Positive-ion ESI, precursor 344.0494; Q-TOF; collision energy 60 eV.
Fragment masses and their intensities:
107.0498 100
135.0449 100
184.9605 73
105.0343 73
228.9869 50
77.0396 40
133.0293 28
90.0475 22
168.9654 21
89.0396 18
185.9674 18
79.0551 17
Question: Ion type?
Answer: [M+H]+
Question: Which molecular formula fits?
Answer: C14H18BrNO4
Question: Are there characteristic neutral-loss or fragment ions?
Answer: 107.0498 = hydroxybenzyl, 77.0396 = phenyl
Question: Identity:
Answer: (2R)-1-[(2-bromo-3,4-dimethoxyphenyl)methyl]pyrrolidine-2-carboxylic acid
Question: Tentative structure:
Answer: C1(C(=O)O)CCCN1Cc1ccc(OC)c(OC)c1Br
